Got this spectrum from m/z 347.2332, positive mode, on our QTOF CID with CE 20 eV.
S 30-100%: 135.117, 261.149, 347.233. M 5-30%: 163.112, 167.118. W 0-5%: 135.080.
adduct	[M+H]+
neutral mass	346.2256
formula	C20H30N2O3
fragments	167.118 C9H15N2O+, 163.112 C11H15O+, 135.117 C10H15+
smiles	O=C(N1CCN(C(=O)C23CC4CC(CC(C4)C2)C3)CC1)C1(O)CCC1
name	1-[4-(adamantane-1-carbonyl)piperazine-1-carbonyl]cyclobutan-1-ol
